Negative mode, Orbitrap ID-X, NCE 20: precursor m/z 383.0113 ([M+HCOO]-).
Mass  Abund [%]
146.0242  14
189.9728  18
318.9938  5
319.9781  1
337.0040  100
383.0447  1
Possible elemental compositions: C14H11ClN2O4S (+0.9 ppm), C13H11N2O5PS (+1.4 ppm), C7H17Cl2N4O3PS (-1.5 ppm), C10H12FN2O6PS (-2.0 ppm); 69 CHNOPSFCl formulas within 5 ppm
Assigned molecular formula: C14H11ClN2O4S
Which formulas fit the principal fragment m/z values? 337.0040 C14H10ClN2O4S-, 189.9728 C6H5ClNO2S-, 146.0242 C8H4NO2-
Translate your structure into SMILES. O=S(N)(=O)c1cc(C2(O)NC(=O)c3ccccc32)ccc1Cl
Putative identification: chlorthalidone
